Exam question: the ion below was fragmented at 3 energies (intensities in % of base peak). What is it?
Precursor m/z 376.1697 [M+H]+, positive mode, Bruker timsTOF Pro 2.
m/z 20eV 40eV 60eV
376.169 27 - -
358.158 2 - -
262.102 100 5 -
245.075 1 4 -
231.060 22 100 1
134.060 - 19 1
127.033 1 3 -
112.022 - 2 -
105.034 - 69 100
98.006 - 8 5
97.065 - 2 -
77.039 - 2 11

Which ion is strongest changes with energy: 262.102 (C13H16N3OS+) at the low end, 105.034 (C7H5O+) at the high end.
1. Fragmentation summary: 262.102 C13H16N3OS+; 231.060 C12H11N2OS+; 134.060 C8H8NO+; 105.034 C7H5O+; 77.039 C6H5+
2. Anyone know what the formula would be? C19H25N3O3S
3. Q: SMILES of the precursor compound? O=C(NCc1nc(CN(C)C2(CO)CCOCC2)cs1)c1ccccc1
